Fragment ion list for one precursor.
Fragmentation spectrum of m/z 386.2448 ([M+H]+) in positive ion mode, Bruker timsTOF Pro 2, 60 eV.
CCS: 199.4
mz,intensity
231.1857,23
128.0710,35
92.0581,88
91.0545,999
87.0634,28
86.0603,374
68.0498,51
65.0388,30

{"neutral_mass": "385.2365", "precursor_ion": "C22H32N3O3+", "fragments": "91.0545 C7H7+; 86.0603 C4H8NO+; 68.0498 C4H6N+", "diagnostic_ions": "91.0545 = benzyl/tropylium", "formula": "C22H31N3O3", "rdbe": "9", "groups": "amide; alcohol; tertiary amine; benzene ring; piperidine; pyrrolidine", "smiles": "CC(=O)N1CC(O)CC1C(=O)N1CCC2(CCN(Cc3ccccc3)CC2)C1"}
